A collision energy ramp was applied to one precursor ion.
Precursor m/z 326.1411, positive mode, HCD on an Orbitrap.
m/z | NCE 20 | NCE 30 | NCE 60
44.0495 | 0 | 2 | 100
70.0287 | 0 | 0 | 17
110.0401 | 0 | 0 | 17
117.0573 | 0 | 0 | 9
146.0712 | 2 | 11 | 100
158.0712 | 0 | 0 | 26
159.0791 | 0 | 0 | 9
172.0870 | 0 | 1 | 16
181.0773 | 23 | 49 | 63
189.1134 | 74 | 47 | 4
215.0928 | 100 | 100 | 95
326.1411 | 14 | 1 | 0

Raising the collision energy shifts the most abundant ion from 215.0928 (C11H11N4O+) to 44.0495 (C2H6N+).
Q: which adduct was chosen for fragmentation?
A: [M+H]+
Q: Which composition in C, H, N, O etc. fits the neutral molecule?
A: C17H16FN5O
Q: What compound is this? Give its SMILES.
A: O=C(NCCn1ccc(-c2ccccn2)n1)Nc1ccc(F)cc1
